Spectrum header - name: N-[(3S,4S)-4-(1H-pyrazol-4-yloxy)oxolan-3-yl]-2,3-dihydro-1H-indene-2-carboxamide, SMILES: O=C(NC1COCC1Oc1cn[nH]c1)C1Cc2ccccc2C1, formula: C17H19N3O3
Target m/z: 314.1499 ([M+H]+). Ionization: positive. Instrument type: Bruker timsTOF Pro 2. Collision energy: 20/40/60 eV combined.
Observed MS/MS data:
LARGE (>30%): 117.070 / 170.093. MEDIUM (5-30%): 91.055 / 115.055 / 314.150. SMALL (<5%): 85.040 / 135.056 / 145.065 / 153.067 / 214.123.
